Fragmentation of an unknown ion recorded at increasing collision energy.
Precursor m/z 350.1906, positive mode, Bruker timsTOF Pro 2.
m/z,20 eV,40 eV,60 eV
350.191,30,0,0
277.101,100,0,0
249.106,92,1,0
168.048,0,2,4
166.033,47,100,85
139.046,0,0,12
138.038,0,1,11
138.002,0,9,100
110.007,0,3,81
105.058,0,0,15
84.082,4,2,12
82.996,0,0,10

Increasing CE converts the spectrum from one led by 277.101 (C14H17N2O2S+) to one led by 138.002 (C6H4NOS+).
Which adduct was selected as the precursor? [M+H]+
Formula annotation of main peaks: 277.101 C14H17N2O2S+, 249.106 C13H17N2OS+, 166.033 C8H8NOS+, 139.046 C7H9NS+, 138.038 C7H8NS+, 138.002 C6H4NOS+, 110.007 C5H4NS+, 105.058 C7H7N+
Best-fit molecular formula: C18H27N3O2S
Which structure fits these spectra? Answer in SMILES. CCSc1ccc(C(=O)N2CCCCC2C(=O)NC(C)(C)C)cn1
